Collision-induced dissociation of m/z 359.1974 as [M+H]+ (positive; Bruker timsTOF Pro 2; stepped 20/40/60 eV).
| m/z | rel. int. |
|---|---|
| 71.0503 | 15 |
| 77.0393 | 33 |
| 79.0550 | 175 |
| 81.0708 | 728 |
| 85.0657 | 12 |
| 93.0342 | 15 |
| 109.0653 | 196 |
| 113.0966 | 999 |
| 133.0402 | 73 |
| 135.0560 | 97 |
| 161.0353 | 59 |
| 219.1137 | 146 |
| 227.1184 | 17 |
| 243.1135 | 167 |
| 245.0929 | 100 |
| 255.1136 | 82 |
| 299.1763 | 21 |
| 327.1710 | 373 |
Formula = C20H26N2O4
Neutral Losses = CH4O (methanol) to 327.1710
Diagnostic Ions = 77.0393 = phenyl
Groups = methoxy, benzene ring
Smiles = COC1(c2nc(-c3ccc(OC4CCOCC4)cc3)no2)CCCCC1
